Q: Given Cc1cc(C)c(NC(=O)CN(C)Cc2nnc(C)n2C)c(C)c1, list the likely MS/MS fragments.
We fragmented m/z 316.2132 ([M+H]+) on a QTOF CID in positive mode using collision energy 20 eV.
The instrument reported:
- 110.0721 | 6 C5H8N3+
- 126.1286 | 11
- 148.1129 | 7 C10H14N+
- 153.1144 | 87 C7H13N4+
- 181.1094 | 18 C8H13N4O+
- 219.1496 | 100 C13H19N2O+
- 316.2133 | 26 C17H26N5O+
